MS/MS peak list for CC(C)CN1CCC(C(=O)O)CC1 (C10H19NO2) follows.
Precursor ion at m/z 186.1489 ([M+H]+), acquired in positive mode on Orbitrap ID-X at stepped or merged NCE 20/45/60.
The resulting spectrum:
m/z = 41.0384 h = 4.5
m/z = 55.0540 h = 4.9
m/z = 56.0492 h = 8.2
m/z = 57.0696 h = 15.9
m/z = 84.0804 h = 14.7
m/z = 112.0753 h = 15.3
m/z = 126.0910 h = 7.0
m/z = 168.1020 h = 4.7
m/z = 168.1381 h = 6.7
m/z = 186.1488 h = 100.0
